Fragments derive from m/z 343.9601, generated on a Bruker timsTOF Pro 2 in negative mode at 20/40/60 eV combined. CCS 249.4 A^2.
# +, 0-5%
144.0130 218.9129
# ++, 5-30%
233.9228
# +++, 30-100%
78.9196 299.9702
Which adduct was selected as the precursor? [M-H]-
Determine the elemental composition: C12H12BrNO4S
Can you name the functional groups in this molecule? carboxylic acid, sulfonamide, benzene ring, aryl bromide
Suggested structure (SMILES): O=C(O)c1ccc(Br)cc1S(=O)(=O)NC1C=CCC1
